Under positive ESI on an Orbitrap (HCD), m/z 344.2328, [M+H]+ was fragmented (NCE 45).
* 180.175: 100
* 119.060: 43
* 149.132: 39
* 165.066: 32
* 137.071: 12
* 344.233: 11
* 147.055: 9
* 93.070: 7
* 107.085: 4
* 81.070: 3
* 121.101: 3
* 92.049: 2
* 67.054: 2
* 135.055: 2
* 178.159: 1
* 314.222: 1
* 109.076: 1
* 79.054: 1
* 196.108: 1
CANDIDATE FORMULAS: C10H27F2N9O2 (-0.2 ppm), C20H29N3O2 (-1.3 ppm), C15H29F4N3O (+2.5 ppm), C13H26FN9O (+3.2 ppm), C17H30FN3O3 (-4.7 ppm); 11 CHNOPSFCl formulas within 5 ppm
FORMULA: C20H29N3O2
FRAGMENTS: 180.175 C12H22N+; 149.132 C11H17+; 119.060 C7H7N2+
SMILES: C1C2CC3CC1CC(CN(C)C(=O)c1cn[nH]c1C1CCOC1)(C2)C3
